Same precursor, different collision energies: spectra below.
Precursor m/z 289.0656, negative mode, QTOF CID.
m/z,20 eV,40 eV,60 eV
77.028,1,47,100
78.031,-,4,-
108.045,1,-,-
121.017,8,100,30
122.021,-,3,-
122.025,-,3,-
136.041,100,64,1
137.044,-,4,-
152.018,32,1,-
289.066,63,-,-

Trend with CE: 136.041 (C7H6NO2-) dominant early, 77.028 (C5H3N-) dominant late.
Ion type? [M-H]-
Note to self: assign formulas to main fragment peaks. 152.018 C7H6NOS-, 136.041 C7H6NO2-, 121.017 C6H3NO2-, 77.028 C5H3N-
What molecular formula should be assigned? C14H14N2O3S
Annotated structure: COC(=O)c1cncc(C(=O)NCCc2ccsc2)c1
